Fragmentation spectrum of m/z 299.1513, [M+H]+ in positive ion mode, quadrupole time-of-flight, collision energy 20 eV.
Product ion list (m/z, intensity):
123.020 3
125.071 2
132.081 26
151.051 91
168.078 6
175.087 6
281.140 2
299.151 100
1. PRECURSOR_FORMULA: C16H19N4O2+
2. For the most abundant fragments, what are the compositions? 175.087 C10H11N2O+, 151.051 C7H7N2O2+, 132.081 C9H10N+
3. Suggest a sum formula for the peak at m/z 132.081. C9H10N+
4. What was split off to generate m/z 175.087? C6H8N2O
5. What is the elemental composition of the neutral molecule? C16H18N4O2
6. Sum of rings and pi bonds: 10
7. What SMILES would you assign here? O=C(NC1CCCc2cccnc21)c1cnn2c1OCCC2
